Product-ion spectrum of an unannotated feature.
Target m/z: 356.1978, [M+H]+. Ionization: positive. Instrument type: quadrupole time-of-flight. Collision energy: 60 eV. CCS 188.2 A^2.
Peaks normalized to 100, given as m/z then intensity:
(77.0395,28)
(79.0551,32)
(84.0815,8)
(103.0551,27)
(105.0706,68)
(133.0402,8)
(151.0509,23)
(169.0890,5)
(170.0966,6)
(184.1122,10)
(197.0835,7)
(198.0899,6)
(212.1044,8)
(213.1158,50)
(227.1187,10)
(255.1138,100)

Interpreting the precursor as [M+H]+ gives M = 356.1978 - 1.0073, i.e. 355.1905 Da.
Entry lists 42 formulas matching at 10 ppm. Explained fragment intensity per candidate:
C20H25N3O3 +2.6 ppm, 100%
C14H26N7O2P +5.5 ppm, 96%
C13H22FN9O2 +7.0 ppm, 98%
Fragment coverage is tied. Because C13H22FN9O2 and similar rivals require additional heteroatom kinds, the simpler C20H25N3O3 is chosen (+2.6 ppm; RDBE 10).
The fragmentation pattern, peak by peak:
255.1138 C15H15N2O2+, loss of C5H11NO
213.1158 C14H15NO+, loss of C6H11N2O2
105.0706 C8H9+, loss of C12H17N3O3
79.0551 C6H7+, loss of C14H19N3O3
77.0395 C6H5+, loss of C14H21N3O3; phenyl
Note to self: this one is Cc1cccc(Oc2cc(CNC(=O)N3CCC(C)(O)C3)ccn2)c1C, C20H25N3O3.
A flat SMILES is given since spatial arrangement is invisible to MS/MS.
